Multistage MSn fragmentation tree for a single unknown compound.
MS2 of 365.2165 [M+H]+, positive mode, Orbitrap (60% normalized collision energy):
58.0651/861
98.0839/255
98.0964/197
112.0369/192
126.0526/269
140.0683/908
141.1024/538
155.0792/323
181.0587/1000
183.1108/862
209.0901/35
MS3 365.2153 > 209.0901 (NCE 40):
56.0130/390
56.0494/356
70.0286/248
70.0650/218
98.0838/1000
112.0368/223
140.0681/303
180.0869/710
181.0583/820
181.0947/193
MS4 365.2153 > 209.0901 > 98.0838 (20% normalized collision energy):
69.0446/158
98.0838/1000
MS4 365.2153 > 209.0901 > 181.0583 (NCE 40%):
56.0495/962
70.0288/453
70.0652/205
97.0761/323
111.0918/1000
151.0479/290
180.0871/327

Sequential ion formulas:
C16H28F3N4O2+ -(C8H16N2O)-> C8H12F3N2O+ -(C3H2F3O)-> C5H10N2+
C16H28F3N4O2+ -(C8H16N2O)-> C8H12F3N2O+ -(C2H4)-> C6H8F3N2O+
1. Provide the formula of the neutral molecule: C16H27F3N4O2
2. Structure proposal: CC(=O)N1CCC(CNC(=O)N2CCCN(CC(F)(F)F)CC2)CC1
